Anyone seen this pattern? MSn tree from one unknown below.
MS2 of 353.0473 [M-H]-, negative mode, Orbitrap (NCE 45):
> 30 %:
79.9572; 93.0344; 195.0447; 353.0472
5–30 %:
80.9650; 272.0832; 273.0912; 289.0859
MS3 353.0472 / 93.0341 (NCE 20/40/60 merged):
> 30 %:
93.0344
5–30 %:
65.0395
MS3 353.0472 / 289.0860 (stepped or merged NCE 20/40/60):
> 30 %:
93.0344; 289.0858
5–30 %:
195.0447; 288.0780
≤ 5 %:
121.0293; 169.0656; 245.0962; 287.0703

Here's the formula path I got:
C19H13O5S-, minus C13H8O4S gives C6H5O-
Formula	C19H14O5S
Smiles	O=C1C=CC(=C(c2ccc(O)cc2)c2ccccc2S(=O)(=O)O)C=C1
